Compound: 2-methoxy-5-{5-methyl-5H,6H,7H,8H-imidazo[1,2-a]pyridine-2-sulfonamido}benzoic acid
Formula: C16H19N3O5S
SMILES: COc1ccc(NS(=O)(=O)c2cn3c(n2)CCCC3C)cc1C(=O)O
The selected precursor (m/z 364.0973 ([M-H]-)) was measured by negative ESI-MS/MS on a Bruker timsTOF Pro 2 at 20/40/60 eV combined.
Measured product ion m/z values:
MAJOR (> 30 %):
364.0983 [C16H18N3O5S-]; 320.1080 [C15H18N3O3S-]; 278.0611 [C12H12N3O3S-]
MODERATE (5–30 %):
198.0468 [C8H10N2O2S-]; 155.9997 [C5H4N2O2S-]; 150.0793; 135.0925 [C8H11N2-]; 134.0848 [C8H10N2-]; 108.0329; 93.0460 [C5H5N2-]; 92.0384 [C5H4N2-]
MINOR (≤ 5 %):
256.1452; 241.1208; 199.0551; 197.0374 [C8H9N2O2S-]
